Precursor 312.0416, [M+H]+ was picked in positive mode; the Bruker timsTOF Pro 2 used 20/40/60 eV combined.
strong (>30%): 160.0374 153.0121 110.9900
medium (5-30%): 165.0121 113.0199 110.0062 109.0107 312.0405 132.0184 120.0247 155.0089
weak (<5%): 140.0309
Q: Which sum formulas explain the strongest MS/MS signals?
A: 165.0121 C7H5N2OS+, 160.0374 C7H5F3N+, 153.0121 C6H5N2OS+
Q: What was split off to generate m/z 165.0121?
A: C6H4F3N
Q: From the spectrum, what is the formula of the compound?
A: C13H8F3N3OS
Q: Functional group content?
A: aniline nitrogen, benzene ring, thiophene, aryl fluoride
Q: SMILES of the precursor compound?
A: Fc1cc(F)c(NCc2nnc(-c3cccs3)o2)cc1F
